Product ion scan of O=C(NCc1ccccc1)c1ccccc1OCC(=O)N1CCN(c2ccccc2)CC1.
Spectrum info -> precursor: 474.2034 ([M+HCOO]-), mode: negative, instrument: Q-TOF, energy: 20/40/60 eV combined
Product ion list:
428.1972:999 321.1265:29 238.0857:59 226.0892:80 210.0926:230 133.0304:144 105.0344:24 77.0398:21
Collision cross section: 213.3
